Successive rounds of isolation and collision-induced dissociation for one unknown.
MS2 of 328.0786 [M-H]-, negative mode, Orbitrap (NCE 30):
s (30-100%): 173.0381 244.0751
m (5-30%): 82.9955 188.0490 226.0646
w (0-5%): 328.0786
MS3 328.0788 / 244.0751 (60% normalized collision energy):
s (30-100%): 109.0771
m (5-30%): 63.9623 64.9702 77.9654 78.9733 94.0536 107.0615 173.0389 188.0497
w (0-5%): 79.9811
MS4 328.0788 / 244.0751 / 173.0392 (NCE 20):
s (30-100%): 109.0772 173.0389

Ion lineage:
C13H18N3O3S2-, minus C4H4S gives C9H14N3O3S-, minus C3H5NO gives C6H9N2O2S-
1. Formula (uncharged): C13H19N3O3S2
2. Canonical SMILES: c1(C)nn(C)c(C)c1S(=O)(=O)NCC(C)(O)c1cccs1
